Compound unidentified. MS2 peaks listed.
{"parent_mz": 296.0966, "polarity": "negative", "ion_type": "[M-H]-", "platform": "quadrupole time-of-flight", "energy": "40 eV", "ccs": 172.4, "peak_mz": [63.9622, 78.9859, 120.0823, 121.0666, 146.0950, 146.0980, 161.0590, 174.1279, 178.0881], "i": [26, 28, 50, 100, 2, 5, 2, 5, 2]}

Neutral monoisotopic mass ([M-H]-): 296.0966 + 1.0073 = 297.1039 Da
Formula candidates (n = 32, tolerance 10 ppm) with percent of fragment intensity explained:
C14H19NO4S +1.3 ppm, 100%
C11H20FNO5S -2.5 ppm, 97%
C8H20N5O3PS +4.8 ppm, 100%
C12H18F3NO2S +9.6 ppm, 99%
Tied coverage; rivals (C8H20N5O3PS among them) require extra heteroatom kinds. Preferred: C14H19NO4S, +1.3 ppm, RDBE 6.
Going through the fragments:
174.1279 C12H16N-, loss of C2H2O4S
146.0980 C10H12N-, loss of C4H6O4S
121.0666 C8H9O-, loss of C6H9NO3S
120.0823 C8H10N-, loss of C6H8O4S
78.9859 CH3O2S-, loss of C13H15NO2
63.9622 O2S-, loss of C14H18NO2
Our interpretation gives 2-(2,4-dimethylphenoxy)-N-(1,1-dioxo-1lambda6-thiolan-3-yl)acetamide (C14H19NO4S): Cc1ccc(OCC(=O)NC2CCS(=O)(=O)C2)c(C)c1
